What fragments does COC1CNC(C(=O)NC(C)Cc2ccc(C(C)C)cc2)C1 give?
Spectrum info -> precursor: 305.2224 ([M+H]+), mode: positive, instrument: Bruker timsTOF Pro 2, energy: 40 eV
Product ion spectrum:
[68.0503, 30] C4H6N+
[91.0547, 35] C7H7+
[100.0763, 100] C5H10NO+
[105.0703, 15] C8H9+
[119.0864, 13] C9H11+
[133.1023, 69] C10H13+
[161.1333, 39] C12H17+
